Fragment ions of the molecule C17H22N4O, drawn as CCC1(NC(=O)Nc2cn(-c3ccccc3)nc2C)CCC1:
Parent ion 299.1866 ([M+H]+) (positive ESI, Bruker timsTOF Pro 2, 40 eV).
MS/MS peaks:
below 5%: 93.0582; 155.0611
5-30%: 130.0660; 172.0877; 131.0625; 182.0720; 145.0765; 128.0504; 81.0458; 97.0406; 183.0556; 104.0503; 156.0685
above 30% of base peak: 200.0822; 157.0766
CCS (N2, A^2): 182.3
